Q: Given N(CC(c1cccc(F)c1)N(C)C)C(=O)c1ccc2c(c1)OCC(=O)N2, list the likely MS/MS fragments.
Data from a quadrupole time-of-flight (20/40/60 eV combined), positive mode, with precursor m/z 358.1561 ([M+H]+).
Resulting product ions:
      m/z abundance
  358.157         4
  313.099        39
  176.035       100
  148.040        16
  120.045         3
  106.029         5
   92.050         4
CCS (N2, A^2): 190.6
